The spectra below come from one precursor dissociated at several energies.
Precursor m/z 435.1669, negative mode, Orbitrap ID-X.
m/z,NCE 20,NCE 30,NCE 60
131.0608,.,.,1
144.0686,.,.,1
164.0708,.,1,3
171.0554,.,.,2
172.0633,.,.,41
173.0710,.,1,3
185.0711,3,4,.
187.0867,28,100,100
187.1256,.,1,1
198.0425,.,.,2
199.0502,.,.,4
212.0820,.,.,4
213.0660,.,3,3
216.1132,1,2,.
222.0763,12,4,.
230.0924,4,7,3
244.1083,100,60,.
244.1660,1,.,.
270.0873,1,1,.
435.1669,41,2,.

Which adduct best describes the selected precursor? [M-H]-. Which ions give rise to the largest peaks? 244.1083 C13H14N3O2-. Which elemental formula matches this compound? C23H24N4O5. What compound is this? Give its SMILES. C(CC(=O)NC)c1nc2ccccc2n(CC(=O)Nc2cccc(C(=O)OCC)c2)c1=O. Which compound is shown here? ETHYL 3-(2-{3-[2-(METHYLCARBAMOYL)ETHYL]-2-OXO-1,2-DIHYDROQUINOXALIN-1-YL}ACETAMIDO)BENZOATE.
